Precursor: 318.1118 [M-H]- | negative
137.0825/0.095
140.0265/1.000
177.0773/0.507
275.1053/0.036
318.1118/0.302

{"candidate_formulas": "C10H18ClF4N5 (+1.2 ppm), C12H24ClF2NO2S (+2.0 ppm), C15H18ClN5O (-2.9 ppm), C10H15F2N7O3 (-4.3 ppm); 28 CHNOPSFCl formulas within 5 ppm", "formula": "C15H18ClN5O", "fragments": "177.0773 C8H9N4O-; 140.0265 C7H7ClN-; 137.0825 C6H9N4-", "smiles": "Cc1ccc(NC(=O)NCc2ccnc(N(C)C)n2)cc1Cl", "instrument": "Orbitrap ID-X", "collision_energy": "NCE 15"}
